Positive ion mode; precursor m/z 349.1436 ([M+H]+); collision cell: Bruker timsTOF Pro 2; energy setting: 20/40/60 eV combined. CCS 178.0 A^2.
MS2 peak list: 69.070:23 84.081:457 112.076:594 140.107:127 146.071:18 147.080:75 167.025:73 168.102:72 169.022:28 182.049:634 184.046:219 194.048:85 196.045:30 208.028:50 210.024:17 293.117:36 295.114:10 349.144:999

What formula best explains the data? C17H21ClN4O2
Compound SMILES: CCC(=O)N1CCCC(C(=O)Nc2nc3cccc(Cl)c3n2C)C1
